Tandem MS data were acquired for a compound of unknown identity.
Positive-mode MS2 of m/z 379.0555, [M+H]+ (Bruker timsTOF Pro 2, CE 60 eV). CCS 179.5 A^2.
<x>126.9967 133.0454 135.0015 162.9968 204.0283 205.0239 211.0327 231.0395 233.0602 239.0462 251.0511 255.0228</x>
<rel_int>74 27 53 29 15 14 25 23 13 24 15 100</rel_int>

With [M+H]+ as the ion type, we get M = 379.0555 - 1.0073 = 378.0482.
Formula: C20H11FN2O3S, +2.1 ppm, RDBE 16 (one of 196 candidates at 10 ppm).
Fragment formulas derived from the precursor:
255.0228 C13H7N2O2S+, loss of C7H5FO
251.0511 C16H8FO2+, loss of C4H4N2OS
233.0602 C16H9O2+, loss of C4H3FN2OS
211.0327 C12H7N2S+, loss of C8H5FO3
205.0239 C10H6FN2S+, loss of C10H6O3
These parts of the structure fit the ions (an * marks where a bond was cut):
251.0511 *c1oc2ccccc2c(=O)c1C(*)c1ccccc1F
205.0239 *C(c1ccccc1F)N(*)c1nccs1
ID: O=C1c2oc3ccccc3c(=O)c2C(c2ccccc2F)N1c1nccs1  FORMULA: C20H11FN2O3S
